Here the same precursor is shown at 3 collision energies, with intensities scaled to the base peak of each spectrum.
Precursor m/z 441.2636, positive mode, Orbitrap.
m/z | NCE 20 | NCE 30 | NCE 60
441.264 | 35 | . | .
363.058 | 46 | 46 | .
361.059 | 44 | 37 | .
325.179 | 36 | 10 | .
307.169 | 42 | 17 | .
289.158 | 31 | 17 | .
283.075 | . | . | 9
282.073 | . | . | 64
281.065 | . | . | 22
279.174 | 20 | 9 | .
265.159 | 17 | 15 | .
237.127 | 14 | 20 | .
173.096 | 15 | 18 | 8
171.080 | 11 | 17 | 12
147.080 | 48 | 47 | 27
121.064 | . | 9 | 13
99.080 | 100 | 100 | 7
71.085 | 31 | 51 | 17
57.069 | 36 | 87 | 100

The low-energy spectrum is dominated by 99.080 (C6H11O+), the high-energy spectrum by 57.069 (C4H9+).
- What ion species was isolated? [M+H-H2O]+
- Deduce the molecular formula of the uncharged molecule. C27H38O6
- What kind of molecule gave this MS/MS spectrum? Lipids and lipid-like molecules > Steroids and steroid derivatives > Pregnane steroids
- Top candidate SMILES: C12C(O)CC3(C)C(CCC3(O)C(=O)COC(=O)CC(C)(C)C)C1CCC1=CC(=O)C=CC12C
- Identify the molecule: prednisolone tebutate
